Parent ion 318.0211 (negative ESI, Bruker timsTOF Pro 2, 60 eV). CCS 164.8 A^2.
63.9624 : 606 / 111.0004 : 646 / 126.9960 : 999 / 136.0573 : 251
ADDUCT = [M-H]-
CANDIDATE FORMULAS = C12H14ClNO5S (+0.8 ppm), C8H15FNO7PS (-2.2 ppm), C16H14ClNS2 (+8.6 ppm); 82 CHNOPSFCl formulas within 10 ppm
FORMULA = C12H14ClNO5S
FRAGMENTS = 126.9960 C6H4ClO-; 111.0004 C6H4Cl-; 63.9624 O2S-
RDBE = 6
SMILES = C=CCN(CC(=O)O)S(=O)(=O)c1ccc(Cl)cc1OC
